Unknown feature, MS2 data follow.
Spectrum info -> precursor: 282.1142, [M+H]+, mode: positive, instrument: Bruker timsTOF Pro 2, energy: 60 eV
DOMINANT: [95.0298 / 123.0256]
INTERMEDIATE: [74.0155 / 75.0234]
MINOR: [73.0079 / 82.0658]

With [M+H]+ as the ion type, we get M = 282.1142 - 1.0073 = 281.1069.
formula_candidates=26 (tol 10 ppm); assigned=C14H16FNO4; error=+2.1 ppm; rdbe=7
Key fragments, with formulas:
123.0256 C7H4FO+, loss of C7H13NO3
95.0298 C6H4F+, loss of C8H13NO4
75.0234 C6H3+, loss of C8H14FNO4
74.0155 C6H2+, loss of C8H15FNO4
Explained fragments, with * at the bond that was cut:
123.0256 *C(=O)c1ccccc1F
95.0298 *c1ccccc1F
75.0234 *c1ccccc1*
74.0155 *c1ccccc1*
All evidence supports C14H16FNO4 with the connectivity COCC1(C(=O)O)CCCN1C(=O)c1ccccc1F.
Remember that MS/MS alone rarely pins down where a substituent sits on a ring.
